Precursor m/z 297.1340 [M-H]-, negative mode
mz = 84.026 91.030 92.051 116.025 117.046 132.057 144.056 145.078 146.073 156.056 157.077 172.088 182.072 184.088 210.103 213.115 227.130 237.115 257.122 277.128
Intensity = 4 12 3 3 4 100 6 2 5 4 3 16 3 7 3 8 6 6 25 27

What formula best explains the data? C14H17F3N4
Main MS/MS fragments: 277.128 C14H15F2N4-, 257.122 C14H14FN4-, 213.115 C12H13N4-, 172.088 C10H10N3-, 132.057 C7H6N3-
What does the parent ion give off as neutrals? FH (hydrogen fluoride) to 277.128
Which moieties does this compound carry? tertiary amine; nitrile; pyridine; pyrrolidine; trifluoromethyl
Proposed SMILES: Cc1nc(NCC2CCN(CC(F)(F)F)C2)ccc1C#N
Instrument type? Bruker timsTOF Pro 2
Collision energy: 40 eV
CCS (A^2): 170.0
